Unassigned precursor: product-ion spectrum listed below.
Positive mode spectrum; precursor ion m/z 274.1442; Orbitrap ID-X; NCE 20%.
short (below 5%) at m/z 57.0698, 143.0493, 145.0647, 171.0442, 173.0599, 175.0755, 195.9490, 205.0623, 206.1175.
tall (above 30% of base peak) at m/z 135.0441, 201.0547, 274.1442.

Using [M+H]+, the arithmetic 274.1442 - 1.0073 gives 273.1369 Da for M.
Even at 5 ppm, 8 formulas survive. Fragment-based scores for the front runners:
C8H21ClFN5O2 +0.5 ppm, 64%
C7H21FN5O3P +1.2 ppm, 98%
C16H19NO3 +1.6 ppm, 98%
Fragment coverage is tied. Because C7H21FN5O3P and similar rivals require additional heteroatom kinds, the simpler C16H19NO3 is chosen (+1.6 ppm; RDBE 8).
Which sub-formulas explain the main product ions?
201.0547 C12H9O3+, loss of C4H11N
175.0755 C11H11O2+, loss of C5H9NO
173.0599 C11H9O2+, loss of C5H11NO
145.0647 C10H9O+, loss of C6H11NO2
135.0441 C8H7O2+, loss of C8H13NO
NP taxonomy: Shikimates and Phenylpropanoids / Phenylpropanoids (C6-C3)
We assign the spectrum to Piperlonguminine, formula C16H19NO3, SMILES CC(C)CNC(=O)C=CC=Cc1ccc2c(c1)OCO2.
